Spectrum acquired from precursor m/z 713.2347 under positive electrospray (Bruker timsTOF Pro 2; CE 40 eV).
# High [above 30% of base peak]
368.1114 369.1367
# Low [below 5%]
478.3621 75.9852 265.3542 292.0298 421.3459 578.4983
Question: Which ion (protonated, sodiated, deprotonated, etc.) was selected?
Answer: [2M+Na]+
Question: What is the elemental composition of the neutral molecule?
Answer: C18H19NO6
Question: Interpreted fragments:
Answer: 368.1114 C18H19NNaO6+
